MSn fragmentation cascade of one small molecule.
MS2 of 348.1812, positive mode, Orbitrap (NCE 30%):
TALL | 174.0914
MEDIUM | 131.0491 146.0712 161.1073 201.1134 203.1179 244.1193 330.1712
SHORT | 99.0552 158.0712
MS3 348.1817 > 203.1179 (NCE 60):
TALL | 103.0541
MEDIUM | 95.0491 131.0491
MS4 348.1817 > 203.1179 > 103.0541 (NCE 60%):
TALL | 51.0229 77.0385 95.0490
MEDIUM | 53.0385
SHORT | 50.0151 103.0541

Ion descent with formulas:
C20H22N5O+ -(C8H7N3)-> C12H15N2O+ -(C4H8N2O)-> C8H7+
- Adduct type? [M+H]+
- Predicted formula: C20H21N5O
- Give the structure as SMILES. O=C1CC(c2ccccc2)N(Cc2ncnn2-c2ccccc2)CCN1
